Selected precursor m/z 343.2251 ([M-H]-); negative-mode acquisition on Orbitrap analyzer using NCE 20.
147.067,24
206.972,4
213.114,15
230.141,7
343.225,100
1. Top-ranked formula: C18H28N6O
2. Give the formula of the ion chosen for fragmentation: C18H27N6O-
3. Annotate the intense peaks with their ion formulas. 230.141 C12H16N5-, 213.114 C12H13N4-, 147.067 C7H7N4-
4. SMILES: C1C(CNC(=O)CN(CC)CC)CC1Nc1ncnc2cc(C)[nH]c12
